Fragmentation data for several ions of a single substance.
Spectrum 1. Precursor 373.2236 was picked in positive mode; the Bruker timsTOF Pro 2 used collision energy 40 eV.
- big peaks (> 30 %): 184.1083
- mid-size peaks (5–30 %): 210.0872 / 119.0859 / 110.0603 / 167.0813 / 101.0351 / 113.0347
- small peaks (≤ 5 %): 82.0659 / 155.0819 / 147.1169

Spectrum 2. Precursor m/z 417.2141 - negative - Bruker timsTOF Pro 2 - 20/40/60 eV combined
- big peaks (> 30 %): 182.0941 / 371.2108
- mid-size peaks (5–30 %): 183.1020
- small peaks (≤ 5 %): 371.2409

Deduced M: 372.2163 from 373.2236 as [M+H]+; 372.2159 from 417.2141 as [M+HCOO]-.
formula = C20H28N4O3
fragments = from the [M+H]+ precursor, 210.0872 C9H12N3O3+; 184.1083 C8H14N3O2+; 167.0813 C8H11N2O2+; 119.0859 C9H11+; 110.0603 C6H8NO+
smiles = N(C(=O)N1CCC(CN2C(=O)CNC2=O)C1)C(C)Cc1cc(C)cc(C)c1
